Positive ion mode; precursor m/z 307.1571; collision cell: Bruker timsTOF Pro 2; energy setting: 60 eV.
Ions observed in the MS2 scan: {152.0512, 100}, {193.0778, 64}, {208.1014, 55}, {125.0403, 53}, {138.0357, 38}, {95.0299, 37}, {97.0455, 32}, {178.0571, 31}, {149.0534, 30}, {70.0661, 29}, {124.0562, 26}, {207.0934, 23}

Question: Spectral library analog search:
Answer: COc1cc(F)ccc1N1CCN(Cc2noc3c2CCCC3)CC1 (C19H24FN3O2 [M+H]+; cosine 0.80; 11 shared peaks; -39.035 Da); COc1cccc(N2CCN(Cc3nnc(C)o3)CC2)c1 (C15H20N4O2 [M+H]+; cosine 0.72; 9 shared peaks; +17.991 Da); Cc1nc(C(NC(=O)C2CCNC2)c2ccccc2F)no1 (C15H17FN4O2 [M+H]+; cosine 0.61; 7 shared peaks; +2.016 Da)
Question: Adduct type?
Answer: [M+H]+
Question: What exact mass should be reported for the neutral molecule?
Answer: 306.1492
Question: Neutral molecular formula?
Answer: C15H19FN4O2
Question: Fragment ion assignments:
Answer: 208.1014 C11H13FN2O+; 193.0778 C10H10FN2O+; 152.0512 C8H7FNO+; 138.0357 C7H5FNO+; 125.0403 C7H6FO+; 97.0455 C6H6F+; 95.0299 C6H4F+; 70.0661 C4H8N+
Question: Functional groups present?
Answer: methoxy; tertiary amine; aniline nitrogen; benzene ring; piperazine; aryl fluoride
Question: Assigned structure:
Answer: COc1cc(F)ccc1N1CCN(Cc2nnc(C)o2)CC1
